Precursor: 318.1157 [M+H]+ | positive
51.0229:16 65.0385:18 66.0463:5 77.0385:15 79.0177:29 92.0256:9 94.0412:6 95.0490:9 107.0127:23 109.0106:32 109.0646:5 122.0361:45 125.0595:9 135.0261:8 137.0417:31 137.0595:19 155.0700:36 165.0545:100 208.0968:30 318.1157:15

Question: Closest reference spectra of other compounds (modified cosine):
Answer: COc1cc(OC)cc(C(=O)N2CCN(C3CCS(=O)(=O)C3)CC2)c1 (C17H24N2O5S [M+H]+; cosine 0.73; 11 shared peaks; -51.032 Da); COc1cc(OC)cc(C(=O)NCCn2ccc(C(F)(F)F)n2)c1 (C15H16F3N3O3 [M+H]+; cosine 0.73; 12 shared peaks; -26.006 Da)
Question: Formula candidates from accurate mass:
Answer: C17H19NO3S (-0.4 ppm), C7H15ClF3N9 (-2.1 ppm), C17H17ClFN3 (-3.4 ppm), C11H22Cl2FN3O2 (+3.5 ppm), C10H22ClFN3O3P (+4.1 ppm); 25 CHNOPSFCl formulas within 5 ppm
Question: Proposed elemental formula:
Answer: C17H19NO3S
Question: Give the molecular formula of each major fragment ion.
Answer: 165.0545 C9H9O3+, 122.0361 C7H6O2+, 109.0106 C6H5S+
Question: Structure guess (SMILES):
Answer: COc1cc(OC)cc(C(=O)NCCSc2ccccc2)c1
Question: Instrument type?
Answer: Orbitrap ID-X, MSn scans merged into one pseudo-MS2
Question: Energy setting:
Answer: merged NCE 15/20/40/60
